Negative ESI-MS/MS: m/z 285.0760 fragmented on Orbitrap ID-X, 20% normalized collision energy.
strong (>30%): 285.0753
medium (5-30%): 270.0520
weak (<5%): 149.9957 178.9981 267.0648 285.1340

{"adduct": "[M-H]-", "formula": "C16H14O5", "neutral_losses": "CH3 (a methyl radical) to 270.0520", "rdbe": "10", "class": "Flavonoids / O-methylated flavonoids", "groups": "ketone, phenol, alcohol, methoxy, benzene ring", "smiles": "OC1C(=O)c2cc(OC)c(O)cc2OC1c1ccccc1", "name": "7-Hydroxy-6-methoxydihydroflavonol", "main_genus": "Propolis"}
